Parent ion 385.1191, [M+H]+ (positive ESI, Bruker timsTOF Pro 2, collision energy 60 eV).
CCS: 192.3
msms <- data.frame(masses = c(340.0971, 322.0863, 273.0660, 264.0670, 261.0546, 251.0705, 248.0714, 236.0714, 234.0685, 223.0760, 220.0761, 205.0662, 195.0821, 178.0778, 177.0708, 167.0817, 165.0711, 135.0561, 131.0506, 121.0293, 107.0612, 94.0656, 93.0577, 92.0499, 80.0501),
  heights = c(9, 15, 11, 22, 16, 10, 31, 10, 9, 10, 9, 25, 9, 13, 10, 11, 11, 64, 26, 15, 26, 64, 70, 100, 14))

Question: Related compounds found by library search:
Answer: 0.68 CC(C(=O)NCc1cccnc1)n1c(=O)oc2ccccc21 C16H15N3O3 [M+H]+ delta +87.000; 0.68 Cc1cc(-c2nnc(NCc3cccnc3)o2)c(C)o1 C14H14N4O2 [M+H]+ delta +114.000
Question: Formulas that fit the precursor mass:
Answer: C23H16N2O4 (+2.1 ppm), C10H18F2N8O4S (-5.6 ppm), C14H26Cl2N4O2S (-9.2 ppm); 156 CHNOPSFCl formulas within 10 ppm
Question: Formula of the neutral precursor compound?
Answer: C23H16N2O4
Question: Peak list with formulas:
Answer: 248.0714 C16H10NO2+, 135.0561 C7H7N2O+, 94.0656 C6H8N+, 93.0577 C6H7N+, 92.0499 C6H6N+
Question: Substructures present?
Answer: lactam, phenol, benzene ring, pyridine
Question: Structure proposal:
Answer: c1ncccc1CN1C(=O)c2oc3ccccc3c(=O)c2C1c1ccc(O)cc1
